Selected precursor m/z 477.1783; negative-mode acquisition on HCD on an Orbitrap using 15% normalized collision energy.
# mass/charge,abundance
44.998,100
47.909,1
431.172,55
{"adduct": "[M+HCOO]-", "formula": "C24H24N4O4", "neutral_losses": "CH2O2 (formic acid from the adduct) to 431.172", "rdbe": "15", "smiles": "CC(C)Cc1nnc(-c2cc3ccccc3n2CC(=O)NCc2ccc3c(c2)OCO3)o1"}
